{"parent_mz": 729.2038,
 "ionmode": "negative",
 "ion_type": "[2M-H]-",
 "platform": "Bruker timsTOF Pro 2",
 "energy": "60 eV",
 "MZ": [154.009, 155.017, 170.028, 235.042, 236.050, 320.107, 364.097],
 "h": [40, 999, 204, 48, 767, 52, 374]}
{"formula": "C16H19N3O5S", "fragments": "364.097 C16H18N3O5S-, 236.050 C10H10N3O2S-, 155.017 C7H7O2S-", "smiles": "Cc1cc(S(=O)(=O)Nc2ccn(C3CCOCC3)n2)ccc1C(=O)O", "name": "2-methyl-4-{[1-(oxan-4-yl)-1H-pyrazol-3-yl]sulfamoyl}benzoic acid"}
